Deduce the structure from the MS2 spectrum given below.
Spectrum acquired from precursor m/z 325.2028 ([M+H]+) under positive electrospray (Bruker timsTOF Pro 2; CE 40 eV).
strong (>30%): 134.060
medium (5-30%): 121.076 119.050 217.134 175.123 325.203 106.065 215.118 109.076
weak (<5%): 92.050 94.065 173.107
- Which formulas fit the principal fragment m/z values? 217.134 C13H17N2O+; 175.123 C11H15N2+; 134.060 C8H8NO+; 121.076 C7H9N2+; 119.050 C8H7O+
- Which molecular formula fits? C19H24N4O
- List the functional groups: amide, tertiary amine, aniline nitrogen, benzene ring, pyridine, pyrrolidine
- Structural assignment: Cc1cccc(NCC2CCN(Cc3cccc(C(N)=O)c3)C2)n1
- Name: 3-[(3-{[(6-methylpyridin-2-yl)amino]methyl}pyrrolidin-1-yl)methyl]benzamide
